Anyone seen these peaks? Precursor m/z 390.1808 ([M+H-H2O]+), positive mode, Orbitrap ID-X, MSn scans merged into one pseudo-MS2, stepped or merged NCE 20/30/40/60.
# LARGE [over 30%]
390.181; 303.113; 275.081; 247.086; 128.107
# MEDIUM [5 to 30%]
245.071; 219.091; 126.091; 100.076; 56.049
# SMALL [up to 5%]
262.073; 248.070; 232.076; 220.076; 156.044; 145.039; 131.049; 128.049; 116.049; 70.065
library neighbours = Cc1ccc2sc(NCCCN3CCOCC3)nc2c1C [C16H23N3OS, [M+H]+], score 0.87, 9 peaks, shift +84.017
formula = C23H25N3O4
neutral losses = C4H9NO (morpholine) to 303.113
smiles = O=C(Nc1ccccc1C(=O)NCCCN1CCOCC1)c1cc2ccccc2o1
